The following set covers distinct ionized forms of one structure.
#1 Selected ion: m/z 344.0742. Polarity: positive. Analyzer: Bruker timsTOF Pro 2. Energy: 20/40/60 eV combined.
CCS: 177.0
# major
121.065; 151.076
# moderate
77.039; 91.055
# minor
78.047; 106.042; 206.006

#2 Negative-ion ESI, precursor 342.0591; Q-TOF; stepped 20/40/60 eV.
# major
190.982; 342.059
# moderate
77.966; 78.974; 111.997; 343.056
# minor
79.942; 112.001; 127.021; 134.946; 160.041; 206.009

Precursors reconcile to 343.0669 from 344.0742 as [M+H]+, 343.0664 from 342.0591 as [M-H]-.
formula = C13H17N3O4S2
fragments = from the [M+H]+ precursor, 151.076 C9H11O2+; 121.065 C8H9O+; 91.055 C7H7+; 78.047 C6H6+; 77.039 C6H5+
smiles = COc1ccc(CN(C)c2ncc(S(N)(=O)=O)s2)c(OC)c1
